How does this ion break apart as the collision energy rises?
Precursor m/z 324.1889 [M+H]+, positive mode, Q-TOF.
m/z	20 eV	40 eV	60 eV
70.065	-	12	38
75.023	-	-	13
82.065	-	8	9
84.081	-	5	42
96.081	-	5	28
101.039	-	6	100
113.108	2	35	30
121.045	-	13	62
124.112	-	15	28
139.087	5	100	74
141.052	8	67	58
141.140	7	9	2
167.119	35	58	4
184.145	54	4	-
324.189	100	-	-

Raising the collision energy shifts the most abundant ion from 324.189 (C17H24F2N3O+) to 101.039 (C8H5+).
formula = C17H23F2N3O
smiles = CC(NC(=O)N1CCC(N2CCCC2)C1)c1ccc(F)cc1F
name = N-[1-(2,4-difluorophenyl)ethyl]-[1,3'-bipyrrolidine]-1'-carboxamide
